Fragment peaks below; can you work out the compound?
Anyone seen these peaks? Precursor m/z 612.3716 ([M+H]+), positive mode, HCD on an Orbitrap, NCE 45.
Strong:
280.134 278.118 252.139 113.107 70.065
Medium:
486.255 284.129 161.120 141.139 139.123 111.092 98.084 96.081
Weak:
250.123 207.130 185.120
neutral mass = 611.3636
formula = C37H46FN5O2
groups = amide, tertiary amine, benzene ring, indole, piperazine, aryl fluoride
smiles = Cc1c(C)n(CCCN2CCN(C)CC2)c2ccc(Oc3cccc(C(=O)N4CCN(CCc5ccc(F)cc5)CC4)c3)cc12
